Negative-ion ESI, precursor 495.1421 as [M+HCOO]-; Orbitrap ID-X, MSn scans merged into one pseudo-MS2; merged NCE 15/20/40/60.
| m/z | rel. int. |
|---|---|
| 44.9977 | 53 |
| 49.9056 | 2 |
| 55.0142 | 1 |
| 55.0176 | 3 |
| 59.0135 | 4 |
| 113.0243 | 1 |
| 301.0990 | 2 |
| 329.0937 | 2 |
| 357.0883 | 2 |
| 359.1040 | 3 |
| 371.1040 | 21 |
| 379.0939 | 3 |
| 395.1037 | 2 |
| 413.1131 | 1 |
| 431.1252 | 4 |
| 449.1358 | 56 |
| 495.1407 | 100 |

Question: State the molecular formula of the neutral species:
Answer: C23H27ClO7
Question: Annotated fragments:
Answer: 449.1358 C23H26ClO7-, 431.1252 C23H24ClO6-, 371.1040 C21H20ClO4-, 359.1040 C20H20ClO4-, 59.0135 C2H3O2-
Question: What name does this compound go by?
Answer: Empagliflozin
Question: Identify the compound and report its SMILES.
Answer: OCC1OC(c2ccc(Cl)c(Cc3ccc(OC4CCOC4)cc3)c2)C(O)C(O)C1O
